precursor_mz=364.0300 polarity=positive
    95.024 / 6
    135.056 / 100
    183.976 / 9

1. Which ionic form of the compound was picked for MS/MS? [M+H]+
2. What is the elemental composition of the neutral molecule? C15H14BrN3O3
3. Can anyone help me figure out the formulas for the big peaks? 183.976 C7H7BrN+, 135.056 C7H7N2O+, 95.024 C4H3N2O+
4. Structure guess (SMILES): O=C(NC(C(=O)O)c1ccccc1Br)c1cnn(C2CC2)c1
5. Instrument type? Bruker timsTOF Pro 2
6. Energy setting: 40 eV
7. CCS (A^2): 173.9
